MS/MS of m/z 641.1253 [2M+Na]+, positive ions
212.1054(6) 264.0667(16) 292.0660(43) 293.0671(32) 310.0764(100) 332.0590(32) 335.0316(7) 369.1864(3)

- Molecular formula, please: C14H15NO5S
- Output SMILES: CC1CN(S(=O)(=O)c2cccc3ccoc23)CC1C(=O)O
- Instrument: Bruker timsTOF Pro 2
- Collision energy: 40 eV
- Collision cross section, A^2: 237.2
